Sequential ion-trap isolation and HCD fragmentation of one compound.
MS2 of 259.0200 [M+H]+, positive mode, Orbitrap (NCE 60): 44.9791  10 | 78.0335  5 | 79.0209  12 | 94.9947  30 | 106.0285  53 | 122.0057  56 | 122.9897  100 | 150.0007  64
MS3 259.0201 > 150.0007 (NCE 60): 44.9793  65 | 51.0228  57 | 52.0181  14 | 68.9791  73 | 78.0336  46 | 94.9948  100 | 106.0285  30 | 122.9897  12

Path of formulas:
C9H11N2O3S2+ -(C2H7NO2S)-> C7H4NOS+
Formula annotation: C9H10N2O3S2
Into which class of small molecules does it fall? Organoheterocyclic compounds > Benzothiazoles
What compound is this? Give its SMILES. CCOc1ccc2nc(S(N)(=O)=O)sc2c1
Compound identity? ethoxzolamide
